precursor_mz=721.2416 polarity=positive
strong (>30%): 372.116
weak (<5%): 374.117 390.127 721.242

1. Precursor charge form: [2M+Na]+
2. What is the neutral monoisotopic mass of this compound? 349.1260
3. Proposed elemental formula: C17H20FN3O2S
4. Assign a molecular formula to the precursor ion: C34H40F2N6NaO4S2+
5. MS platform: Bruker timsTOF Pro 2
6. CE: stepped 20/40/60 eV
7. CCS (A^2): 275.8
